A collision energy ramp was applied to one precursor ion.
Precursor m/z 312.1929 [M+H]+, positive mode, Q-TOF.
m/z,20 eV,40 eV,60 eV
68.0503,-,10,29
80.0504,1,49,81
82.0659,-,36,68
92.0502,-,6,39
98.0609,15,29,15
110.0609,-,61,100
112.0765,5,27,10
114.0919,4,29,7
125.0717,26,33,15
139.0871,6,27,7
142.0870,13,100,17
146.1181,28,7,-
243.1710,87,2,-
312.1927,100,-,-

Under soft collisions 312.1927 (C15H26N3O4+) leads; under hard collisions 110.0609 (C6H8NO+) leads.
FORMULA	C15H25N3O4
SMILES	COCC1CC(OC)CN1C(=O)COc1c(C)nn(C)c1C
NAME	1-[(2S,4S)-4-methoxy-2-(methoxymethyl)pyrrolidin-1-yl]-2-[(1,3,5-trimethyl-1H-pyrazol-4-yl)oxy]ethan-1-one
